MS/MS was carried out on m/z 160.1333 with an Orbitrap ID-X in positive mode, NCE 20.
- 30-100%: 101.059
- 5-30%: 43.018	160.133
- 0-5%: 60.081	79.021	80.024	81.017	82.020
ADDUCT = [M]+
FORMULA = C8H18NO2+
PRECURSOR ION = C8H18NO2+
GROUPS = ester; quaternary ammonium
SMILES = CC(=O)OC(C)C[N+](C)(C)C
NAME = CAS-62-51-1
